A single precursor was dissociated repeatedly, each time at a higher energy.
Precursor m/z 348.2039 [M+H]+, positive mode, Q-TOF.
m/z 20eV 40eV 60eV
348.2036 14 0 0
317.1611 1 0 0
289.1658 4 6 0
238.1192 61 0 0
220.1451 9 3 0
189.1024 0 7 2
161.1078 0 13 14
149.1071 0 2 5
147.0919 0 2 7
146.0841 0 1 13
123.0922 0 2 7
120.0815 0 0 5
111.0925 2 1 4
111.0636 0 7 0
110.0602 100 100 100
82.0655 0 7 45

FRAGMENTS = 238.1192 C11H16N3O3+; 161.1078 C10H13N2+; 146.0841 C9H10N2+; 110.0602 C6H8NO+; 82.0655 C5H8N+
FORMULA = C17H25N5O3
SMILES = Cc1nn(C)c(C)c1C1C(CN2C(=O)NC(C)(C)C2=O)CC(=O)N1C
